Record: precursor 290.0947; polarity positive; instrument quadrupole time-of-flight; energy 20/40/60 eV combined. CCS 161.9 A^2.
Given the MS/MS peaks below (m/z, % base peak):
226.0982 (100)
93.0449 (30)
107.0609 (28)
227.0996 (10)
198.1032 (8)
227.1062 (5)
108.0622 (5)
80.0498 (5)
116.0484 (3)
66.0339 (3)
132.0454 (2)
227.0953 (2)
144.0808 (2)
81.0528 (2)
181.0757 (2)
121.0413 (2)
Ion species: [M+H]+
What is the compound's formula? C14H15N3O2S
Annotation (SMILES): N(C(=O)c1cnc(C)cn1)c1ccccc1CS(C)=O
